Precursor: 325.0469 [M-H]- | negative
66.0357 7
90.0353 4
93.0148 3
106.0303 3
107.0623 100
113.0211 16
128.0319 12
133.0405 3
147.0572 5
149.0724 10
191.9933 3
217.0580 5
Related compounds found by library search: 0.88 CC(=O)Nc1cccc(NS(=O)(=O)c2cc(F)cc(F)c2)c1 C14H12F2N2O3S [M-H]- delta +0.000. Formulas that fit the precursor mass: C14H12F2N2O3S (+1.6 ppm), C11H10F4N2O5 (+4.9 ppm), C12H9F3N6S (-6.1 ppm), C7H17F2N2O6PS (+8.8 ppm), C12H11F5N2OS (+9.1 ppm); 102 CHNOPSFCl formulas within 10 ppm. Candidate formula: C14H12F2N2O3S. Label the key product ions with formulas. 149.0724 C8H9N2O-; 133.0405 C7H5N2O-; 113.0211 C6H3F2-; 93.0148 C6H2F-; 90.0353 C6H4N-. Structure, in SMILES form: CC(=O)Nc1cccc(NS(=O)(=O)c2ccc(F)c(F)c2)c1. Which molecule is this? N-[3-(3,4-difluorobenzenesulfonamido)phenyl]acetamide. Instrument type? Bruker timsTOF Pro 2. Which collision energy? 60 eV. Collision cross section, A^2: 168.8.
